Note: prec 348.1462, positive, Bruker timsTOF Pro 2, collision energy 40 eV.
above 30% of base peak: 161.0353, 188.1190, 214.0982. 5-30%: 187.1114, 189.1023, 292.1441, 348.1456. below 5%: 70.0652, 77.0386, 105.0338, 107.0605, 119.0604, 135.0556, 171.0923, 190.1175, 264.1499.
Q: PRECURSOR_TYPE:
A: [M+H]+
Q: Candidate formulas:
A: C19H17N5O2 (+2.0 ppm), C14H17F4N5O (+5.8 ppm), C14H25F4NS2 (+7.1 ppm); 64 CHNOPSFCl formulas within 10 ppm
Q: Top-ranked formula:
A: C19H17N5O2
Q: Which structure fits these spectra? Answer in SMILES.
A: Cc1nc(-c2ccc(NC(=O)c3cc(-c4ccco4)[nH]n3)cc2)[nH]c1C
